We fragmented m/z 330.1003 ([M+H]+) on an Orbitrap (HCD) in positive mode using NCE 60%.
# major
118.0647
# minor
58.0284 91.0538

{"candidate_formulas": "C17H16ClN3O2 (-0.2 ppm), C9H18Cl2FN7O (-1.1 ppm), C15H12FN5O3 (+1.8 ppm), C13H17FN3O4P (-3.2 ppm), C10H13ClFN9O (+4.4 ppm); 28 CHNOPSFCl formulas within 5 ppm", "formula": "C17H16ClN3O2", "smiles": "CNC(=O)C1Cc2ccccc2N1C(=O)Nc1ccccc1Cl"}
